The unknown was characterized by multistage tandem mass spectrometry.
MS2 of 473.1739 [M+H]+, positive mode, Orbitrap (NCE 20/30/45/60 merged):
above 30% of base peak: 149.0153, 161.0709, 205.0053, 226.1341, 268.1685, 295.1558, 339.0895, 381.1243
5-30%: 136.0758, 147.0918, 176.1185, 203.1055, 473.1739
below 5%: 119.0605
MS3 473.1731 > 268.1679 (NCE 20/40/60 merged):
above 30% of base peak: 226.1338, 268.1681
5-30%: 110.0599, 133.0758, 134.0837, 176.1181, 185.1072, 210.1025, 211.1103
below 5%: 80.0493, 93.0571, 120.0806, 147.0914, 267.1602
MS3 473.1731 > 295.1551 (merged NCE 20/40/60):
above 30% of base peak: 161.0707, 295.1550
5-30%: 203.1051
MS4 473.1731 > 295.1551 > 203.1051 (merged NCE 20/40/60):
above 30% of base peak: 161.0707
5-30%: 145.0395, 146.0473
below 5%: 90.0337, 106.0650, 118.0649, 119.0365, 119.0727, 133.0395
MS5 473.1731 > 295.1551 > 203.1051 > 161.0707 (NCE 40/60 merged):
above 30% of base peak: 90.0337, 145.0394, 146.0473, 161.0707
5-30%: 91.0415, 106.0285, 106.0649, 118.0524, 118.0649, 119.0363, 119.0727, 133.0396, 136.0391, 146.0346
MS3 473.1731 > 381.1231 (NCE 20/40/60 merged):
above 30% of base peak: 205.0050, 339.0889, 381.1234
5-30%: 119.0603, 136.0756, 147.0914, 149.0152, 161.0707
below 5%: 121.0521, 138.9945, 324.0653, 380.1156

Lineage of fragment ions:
C27H26ClN4O2+ -(C11H6ClO2)-> C16H20N4+
C27H26ClN4O2+ -(C10H7ClO)-> C17H19N4O+ -(C6H6N)-> C11H13N3O+ -(C2H4N)-> C9H9N2O+
C27H26ClN4O2+ -(C6H6N)-> C21H20ClN3O2+
{"formula": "C27H25ClN4O2", "smiles": "O=C(c1ccc(-c2ccc(Cl)cc2)o1)N(Cc1ccccn1)c1ccc(N2CCNCC2)cc1", "name": "MK2-IN-1"}
